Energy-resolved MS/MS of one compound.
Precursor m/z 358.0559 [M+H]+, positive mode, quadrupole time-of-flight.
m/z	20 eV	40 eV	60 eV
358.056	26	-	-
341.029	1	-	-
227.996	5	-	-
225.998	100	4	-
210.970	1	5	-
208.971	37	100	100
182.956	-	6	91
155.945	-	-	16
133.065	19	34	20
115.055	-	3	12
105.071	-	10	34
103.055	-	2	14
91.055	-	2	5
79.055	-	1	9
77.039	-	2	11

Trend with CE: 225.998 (C8H9BrN3+) dominant early, 208.971 (C8H6BrN2+) dominant late.
Proposed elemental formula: C17H16BrN3O
Propose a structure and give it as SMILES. c12cc(Br)ccn1cc(CNC1c3ccccc3CC1O)n2
